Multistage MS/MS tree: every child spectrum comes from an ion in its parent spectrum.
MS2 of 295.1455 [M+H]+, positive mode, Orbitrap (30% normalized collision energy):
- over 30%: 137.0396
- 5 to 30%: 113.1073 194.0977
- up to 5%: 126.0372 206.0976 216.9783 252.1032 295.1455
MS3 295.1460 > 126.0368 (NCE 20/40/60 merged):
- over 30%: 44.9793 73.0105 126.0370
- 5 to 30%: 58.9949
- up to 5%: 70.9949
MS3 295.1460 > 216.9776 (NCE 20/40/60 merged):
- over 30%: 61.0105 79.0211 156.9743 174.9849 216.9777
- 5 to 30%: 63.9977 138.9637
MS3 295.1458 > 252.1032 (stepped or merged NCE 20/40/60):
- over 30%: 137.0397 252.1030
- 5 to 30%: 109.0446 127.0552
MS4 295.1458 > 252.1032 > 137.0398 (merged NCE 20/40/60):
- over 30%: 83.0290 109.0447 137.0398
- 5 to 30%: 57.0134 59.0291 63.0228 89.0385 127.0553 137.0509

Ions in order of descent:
C15H20FN2O3+ -(C2H5N)-> C13H15FNO3+ -(C5H9NO2)-> C8H6FO+
Which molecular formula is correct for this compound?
C15H19FN2O3
Please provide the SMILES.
Cc1cc(C(=O)N2CCCN(CC(=O)O)CC2)ccc1F
